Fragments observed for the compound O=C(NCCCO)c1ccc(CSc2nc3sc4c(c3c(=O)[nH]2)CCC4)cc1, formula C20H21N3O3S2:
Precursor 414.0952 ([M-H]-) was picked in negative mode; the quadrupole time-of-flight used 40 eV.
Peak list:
164.0174 | 12 (C8H6NOS-); 191.0283 | 49 (C9H7N2OS-); 217.0989 | 4; 222.0596 | 14 (C11H12NO2S-); 380.1082 | 100; 382.1216 | 2; 414.0973 | 35 (C20H20N3O3S2-).
